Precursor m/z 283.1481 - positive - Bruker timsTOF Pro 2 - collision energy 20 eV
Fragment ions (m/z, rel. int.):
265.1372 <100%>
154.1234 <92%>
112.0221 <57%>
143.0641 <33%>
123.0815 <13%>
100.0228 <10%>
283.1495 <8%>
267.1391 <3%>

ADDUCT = [M+H]+
FORMULA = C14H22N2O2S
FRAGMENTS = 265.1372 C14H21N2OS+; 154.1234 C9H16NO+; 143.0641 C6H11N2S+; 123.0815 C8H11O+; 112.0221 C5H6NS+
NEUTRAL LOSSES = H2O (water) to 265.1372
GROUPS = amide, alcohol, thiazole
SMILES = C1CCCCC1(O)CC(=O)N(C)CCc1nccs1
